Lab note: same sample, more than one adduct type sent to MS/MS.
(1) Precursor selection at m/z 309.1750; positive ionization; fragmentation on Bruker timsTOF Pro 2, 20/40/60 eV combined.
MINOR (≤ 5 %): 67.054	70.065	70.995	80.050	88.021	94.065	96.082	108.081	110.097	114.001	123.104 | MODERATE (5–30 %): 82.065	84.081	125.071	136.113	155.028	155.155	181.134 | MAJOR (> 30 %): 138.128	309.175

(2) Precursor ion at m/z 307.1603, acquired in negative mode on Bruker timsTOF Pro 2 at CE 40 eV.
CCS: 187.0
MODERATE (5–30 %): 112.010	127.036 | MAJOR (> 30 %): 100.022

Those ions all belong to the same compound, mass 308.1677 from 309.1750 as [M+H]+, 308.1676 from 307.1603 as [M-H]-.
Anyone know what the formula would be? C15H24N4OS
Peak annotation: from the [M+H]+ precursor, 181.134 C10H17N2O+, 155.155 C9H19N2+, 138.128 C9H16N+, 84.081 C5H10N+, 82.065 C5H8N+
Report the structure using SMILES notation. C=C(C)CN1CCC(NC(=O)Nc2sc(C)nc2C)CC1
